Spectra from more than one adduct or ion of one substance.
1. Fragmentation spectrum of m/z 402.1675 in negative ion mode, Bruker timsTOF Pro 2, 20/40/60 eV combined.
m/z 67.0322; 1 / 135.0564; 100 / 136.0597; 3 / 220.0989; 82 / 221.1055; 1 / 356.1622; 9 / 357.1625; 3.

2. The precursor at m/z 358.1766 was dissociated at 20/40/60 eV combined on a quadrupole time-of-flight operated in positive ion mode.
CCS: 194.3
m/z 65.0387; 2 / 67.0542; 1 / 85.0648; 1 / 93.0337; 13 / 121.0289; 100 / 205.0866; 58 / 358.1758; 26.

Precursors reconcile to 357.1693 from 402.1675 as [M+HCOO]-, 357.1693 from 358.1766 as [M+H]+.
1. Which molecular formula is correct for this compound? C19H23N3O4
2. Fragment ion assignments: from the [M+H]+ precursor, 205.0866 C12H13O3+; 121.0289 C7H5O2+; 93.0337 C6H5O+
3. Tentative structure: O=C(NC1CC(O)C1n1cccn1)c1ccc(OC2CCOCC2)cc1
